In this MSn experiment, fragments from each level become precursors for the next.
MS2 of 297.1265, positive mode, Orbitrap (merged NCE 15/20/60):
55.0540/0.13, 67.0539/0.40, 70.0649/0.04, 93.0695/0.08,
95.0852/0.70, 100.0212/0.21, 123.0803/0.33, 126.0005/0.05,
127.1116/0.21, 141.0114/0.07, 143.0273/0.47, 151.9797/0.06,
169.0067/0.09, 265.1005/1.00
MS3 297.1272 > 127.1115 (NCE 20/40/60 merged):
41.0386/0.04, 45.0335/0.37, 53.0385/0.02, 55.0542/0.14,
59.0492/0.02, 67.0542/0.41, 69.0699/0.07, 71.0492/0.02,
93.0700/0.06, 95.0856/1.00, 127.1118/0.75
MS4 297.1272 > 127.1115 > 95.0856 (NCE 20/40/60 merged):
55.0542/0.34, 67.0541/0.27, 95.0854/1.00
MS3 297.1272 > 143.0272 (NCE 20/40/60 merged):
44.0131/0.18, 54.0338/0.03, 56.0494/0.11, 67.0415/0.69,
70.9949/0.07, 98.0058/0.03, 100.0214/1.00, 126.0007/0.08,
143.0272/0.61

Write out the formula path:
C14H21N2O3S+ -(C6H6N2O2S)-> C8H15O+ -(CH4O)-> C7H11+
C14H21N2O3S+ -(C9H14O2)-> C5H7N2OS+
Name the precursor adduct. [M+H]+. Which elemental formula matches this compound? C14H20N2O3S. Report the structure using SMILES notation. COC1(C(=O)Nc2csc(C(N)=O)c2)CCCCCC1.
